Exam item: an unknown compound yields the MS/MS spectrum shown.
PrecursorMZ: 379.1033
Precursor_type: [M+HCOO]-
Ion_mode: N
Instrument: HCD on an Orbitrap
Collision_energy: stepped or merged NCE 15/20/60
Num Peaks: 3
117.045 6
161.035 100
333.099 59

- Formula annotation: C18H14N4O3
- SMILES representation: CC(NC(=O)Nc1ccc2c(c1)C(=O)NC2=O)c1ccc(C#N)cc1
